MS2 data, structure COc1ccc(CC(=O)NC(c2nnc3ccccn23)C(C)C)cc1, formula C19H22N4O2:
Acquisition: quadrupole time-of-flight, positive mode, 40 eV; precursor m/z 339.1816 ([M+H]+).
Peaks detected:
dominant (>30%) | 120.056 [C6H6N3+], 174.103 [C10H12N3+]
intermediate (5-30%) | 121.064 [C8H9O+], 72.081 [C4H10N+], 93.045
minor (<5%) | 147.068 [C7H7N4+]
Collision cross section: 182.3
